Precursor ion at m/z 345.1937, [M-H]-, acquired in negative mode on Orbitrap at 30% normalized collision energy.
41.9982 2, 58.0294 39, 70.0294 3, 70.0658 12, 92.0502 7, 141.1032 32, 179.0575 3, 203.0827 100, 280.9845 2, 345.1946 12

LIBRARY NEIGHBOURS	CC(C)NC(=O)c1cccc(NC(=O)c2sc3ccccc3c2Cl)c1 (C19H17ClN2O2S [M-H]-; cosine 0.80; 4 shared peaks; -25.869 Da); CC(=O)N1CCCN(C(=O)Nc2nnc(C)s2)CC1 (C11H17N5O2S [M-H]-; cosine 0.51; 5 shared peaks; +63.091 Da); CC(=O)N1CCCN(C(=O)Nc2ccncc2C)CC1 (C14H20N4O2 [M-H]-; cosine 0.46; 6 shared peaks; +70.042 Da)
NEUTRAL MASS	346.2005
CANDIDATE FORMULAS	C13H29F3N4OS (-1.3 ppm), C18H26N4O3 (+1.4 ppm), C16H31N2O4P (-3.4 ppm), C13H27ClN8O (+3.9 ppm); 14 CHNOPSFCl formulas within 5 ppm
FORMULA	C18H26N4O3
RDBE	8
GROUPS	amide, urea, benzene ring
SMILES	CC(=O)N1CCCN(C(=O)Nc2ccc(C(=O)NC(C)C)cc2)CC1
